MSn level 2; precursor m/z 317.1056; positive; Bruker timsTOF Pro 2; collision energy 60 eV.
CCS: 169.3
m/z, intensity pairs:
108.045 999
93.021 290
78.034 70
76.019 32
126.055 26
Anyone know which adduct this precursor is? [M+H]+. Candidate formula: C17H17ClN2O2. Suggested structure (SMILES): COc1ccnc(C(=O)N2CCCCc3cc(Cl)ccc32)c1.
